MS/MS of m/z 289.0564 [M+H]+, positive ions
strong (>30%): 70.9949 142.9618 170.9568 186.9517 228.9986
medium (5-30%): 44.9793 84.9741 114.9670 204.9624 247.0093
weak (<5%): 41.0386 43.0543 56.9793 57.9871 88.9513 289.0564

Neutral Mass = 288.0490
Formula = C12H16O4S2
Precursor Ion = C12H17O4S2+
Fragments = 228.9986 C9H9O3S2+; 186.9517 C6H3O3S2+; 142.9618 C5H3OS2+
Class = Dicarboxylic acids and derivatives
Groups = ester; thioether
Smiles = CC(C)OC(=O)C(C(=O)OC(C)C)=C1SC=CS1
Name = malotilate
Instrument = Orbitrap ID-X, MSn scans merged into one pseudo-MS2
Collision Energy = merged NCE 15/20/40/60
